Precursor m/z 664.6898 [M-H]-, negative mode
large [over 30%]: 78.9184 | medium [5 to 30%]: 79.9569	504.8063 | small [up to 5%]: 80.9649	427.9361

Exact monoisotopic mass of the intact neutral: 665.6982
Formula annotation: C19H10Br4O5S
What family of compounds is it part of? Benzofuranones
Contained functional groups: phenol, benzene ring, aryl bromide
Annotated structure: c1(Br)cc(C2(c3cc(Br)c(O)c(Br)c3)OS(=O)(=O)c3ccccc32)cc(Br)c1O
What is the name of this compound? Bromophenol blue
Instrument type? Orbitrap ID-X
Collision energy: NCE 60%
